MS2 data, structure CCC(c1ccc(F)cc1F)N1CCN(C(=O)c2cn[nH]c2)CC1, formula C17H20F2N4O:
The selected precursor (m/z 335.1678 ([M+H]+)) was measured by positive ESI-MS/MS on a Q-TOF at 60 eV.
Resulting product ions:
127.0361	999
95.0247	95
87.0925	58
101.0206	30
107.0297	25
CCS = 181.1
